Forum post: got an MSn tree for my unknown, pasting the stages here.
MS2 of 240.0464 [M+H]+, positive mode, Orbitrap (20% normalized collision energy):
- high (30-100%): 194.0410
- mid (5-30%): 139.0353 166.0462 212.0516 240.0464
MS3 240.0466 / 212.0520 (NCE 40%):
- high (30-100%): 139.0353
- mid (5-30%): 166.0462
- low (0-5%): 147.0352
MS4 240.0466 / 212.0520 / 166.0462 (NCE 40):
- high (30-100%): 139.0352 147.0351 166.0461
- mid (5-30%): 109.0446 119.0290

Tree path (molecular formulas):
C11H8F2NO3+, minus CO gives C10H8F2NO2+, minus CH2O2 gives C9H6F2N+
What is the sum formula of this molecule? C11H7F2NO3
Top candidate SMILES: c1cc(F)c(F)cc1-c1nc(CC(=O)O)co1
